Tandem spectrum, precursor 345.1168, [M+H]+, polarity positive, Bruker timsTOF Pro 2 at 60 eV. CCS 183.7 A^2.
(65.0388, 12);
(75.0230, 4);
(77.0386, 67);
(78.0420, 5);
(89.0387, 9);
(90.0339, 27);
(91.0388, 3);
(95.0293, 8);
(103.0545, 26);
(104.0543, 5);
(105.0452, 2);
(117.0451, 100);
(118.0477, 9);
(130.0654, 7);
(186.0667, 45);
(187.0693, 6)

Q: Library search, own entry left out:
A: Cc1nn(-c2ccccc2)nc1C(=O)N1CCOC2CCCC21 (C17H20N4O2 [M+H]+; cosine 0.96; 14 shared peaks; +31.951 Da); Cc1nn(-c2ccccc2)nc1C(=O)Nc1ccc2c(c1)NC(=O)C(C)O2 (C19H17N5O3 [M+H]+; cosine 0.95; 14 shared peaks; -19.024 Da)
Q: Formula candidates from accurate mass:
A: C17H14F2N4O2 (+3.0 ppm), C10H25N4O3PS2 (-3.0 ppm), C22H14F2N2 (-8.7 ppm); 81 CHNOPSFCl formulas within 10 ppm
Q: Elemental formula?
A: C17H14F2N4O2
Q: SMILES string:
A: Cc1nn(-c2ccccc2)nc1C(=O)Nc1ccc(OC(F)F)cc1
